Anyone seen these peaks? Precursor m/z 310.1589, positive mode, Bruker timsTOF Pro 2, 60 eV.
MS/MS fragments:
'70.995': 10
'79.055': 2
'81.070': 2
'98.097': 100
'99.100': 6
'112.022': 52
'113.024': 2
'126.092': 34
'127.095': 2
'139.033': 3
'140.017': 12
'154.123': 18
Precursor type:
[M+H]+
Which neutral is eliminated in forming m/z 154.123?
C6H8N2OS
Write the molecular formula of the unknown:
C15H23N3O2S
Structure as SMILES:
O=C(Cc1csc(C)n1)NCCCN1CCCCCC1=O
